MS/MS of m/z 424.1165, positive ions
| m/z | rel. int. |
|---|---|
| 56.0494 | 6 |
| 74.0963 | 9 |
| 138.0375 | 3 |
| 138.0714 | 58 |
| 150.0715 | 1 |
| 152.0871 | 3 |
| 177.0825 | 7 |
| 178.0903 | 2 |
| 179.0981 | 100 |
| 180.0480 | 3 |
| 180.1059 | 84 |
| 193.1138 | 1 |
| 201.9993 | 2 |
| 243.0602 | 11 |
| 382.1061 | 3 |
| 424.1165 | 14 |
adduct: [M+H]+
formula: C19H22FN3O3S2
name: 1-(2-{[4-(2-FLUOROPHENYL)PIPERAZIN-1-YL]SULFONYL}-4H,5H,6H,7H-THIENO[3,2-C]PYRIDIN-5-YL)ETHAN-1-ONE
smiles: CC(=O)N1CCc2sc(S(=O)(=O)N3CCN(c4ccccc4F)CC3)cc2C1
instrument: Orbitrap ID-X
collision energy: NCE 30
